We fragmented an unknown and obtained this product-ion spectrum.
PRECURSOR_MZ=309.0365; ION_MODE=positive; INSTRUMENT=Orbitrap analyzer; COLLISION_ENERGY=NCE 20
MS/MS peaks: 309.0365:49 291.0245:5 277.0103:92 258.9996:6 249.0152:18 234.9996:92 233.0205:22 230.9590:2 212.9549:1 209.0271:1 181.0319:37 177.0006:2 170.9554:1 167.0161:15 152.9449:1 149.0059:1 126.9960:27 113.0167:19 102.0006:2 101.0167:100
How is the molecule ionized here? [M+H]+. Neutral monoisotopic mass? 308.0289. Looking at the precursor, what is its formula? C13H13N2O3S2+. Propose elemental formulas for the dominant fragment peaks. 277.0103 C12H9N2O2S2+; 181.0319 C9H9O2S+; 101.0167 C3H5N2S+. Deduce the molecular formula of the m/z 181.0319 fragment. C9H9O2S+. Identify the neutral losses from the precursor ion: CH4O (methanol) to 277.0103. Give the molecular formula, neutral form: C13H12N2O3S2. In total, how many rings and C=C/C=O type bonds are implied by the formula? 9. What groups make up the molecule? ester; amide; methoxy; thioether; benzene ring; thiazole. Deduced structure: COC(=O)c1ccccc1SCC(=O)Nc1nccs1.
